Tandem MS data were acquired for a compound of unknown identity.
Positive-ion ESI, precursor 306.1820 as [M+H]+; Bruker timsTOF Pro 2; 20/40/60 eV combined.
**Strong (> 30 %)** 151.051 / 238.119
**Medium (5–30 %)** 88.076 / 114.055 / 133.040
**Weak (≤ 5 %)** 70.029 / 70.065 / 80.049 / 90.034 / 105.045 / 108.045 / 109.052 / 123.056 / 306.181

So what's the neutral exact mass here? 305.1739. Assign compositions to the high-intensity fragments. 238.119 C11H16N3O3+; 151.051 C7H7N2O2+; 133.040 C7H5N2O+; 114.055 C5H8NO2+; 88.076 C4H10NO+. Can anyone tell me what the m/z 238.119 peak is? C11H16N3O3+. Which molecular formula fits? C16H23N3O3. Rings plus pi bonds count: 7. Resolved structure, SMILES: O=C(NCc1ccnc(OC2CCCC2)c1)N1CCOCC1.
